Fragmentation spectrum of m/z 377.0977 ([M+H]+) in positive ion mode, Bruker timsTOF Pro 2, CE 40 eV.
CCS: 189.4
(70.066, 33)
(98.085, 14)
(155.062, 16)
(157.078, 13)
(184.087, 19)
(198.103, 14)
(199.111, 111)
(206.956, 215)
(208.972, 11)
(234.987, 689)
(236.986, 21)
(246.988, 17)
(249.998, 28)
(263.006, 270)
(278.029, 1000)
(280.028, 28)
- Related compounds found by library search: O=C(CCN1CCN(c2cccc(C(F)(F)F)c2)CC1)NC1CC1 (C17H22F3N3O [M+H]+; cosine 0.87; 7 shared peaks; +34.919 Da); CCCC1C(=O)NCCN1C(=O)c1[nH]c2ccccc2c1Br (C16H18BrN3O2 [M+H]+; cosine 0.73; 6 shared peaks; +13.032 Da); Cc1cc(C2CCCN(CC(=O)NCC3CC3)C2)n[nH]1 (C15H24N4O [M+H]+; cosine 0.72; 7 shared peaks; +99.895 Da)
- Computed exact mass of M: 376.0899
- Molecular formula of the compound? C17H21BrN4O
- PRECURSOR_FORMULA: C17H22BrN4O+
- Label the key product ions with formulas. 278.029 C12H13BrN3+, 234.987 C10H8BrN2+, 206.956 C8H4BrN2+, 70.066 C4H8N+
- Are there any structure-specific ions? 70.066 = pyrrolinium (proline/pyrrolidine immonium)
- What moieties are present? amide; tertiary amine; aniline nitrogen; nitrile; benzene ring; piperazine; pyrrolidine
- Can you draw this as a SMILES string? N#Cc1ccc(N2CCN(CC(=O)N3CCCC3)CC2)c(Br)c1
